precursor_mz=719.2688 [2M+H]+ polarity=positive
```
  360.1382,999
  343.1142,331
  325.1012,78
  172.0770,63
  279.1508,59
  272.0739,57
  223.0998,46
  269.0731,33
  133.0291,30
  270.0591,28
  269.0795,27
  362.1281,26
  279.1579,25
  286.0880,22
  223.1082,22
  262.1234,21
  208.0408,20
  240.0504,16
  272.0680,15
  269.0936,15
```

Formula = C18H21N3O3S
Fragments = 272.0739 C15H14NO2S+
Rdbe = 10
Groups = amide; primary amine; sulfonamide; benzene ring
Smiles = Cc1ccc(NC(=O)c2cccc(CN)c2)cc1S(=O)(=O)NC1CC1
Instrument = Bruker timsTOF Pro 2
Collision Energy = 40 eV
Ccs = 254.3
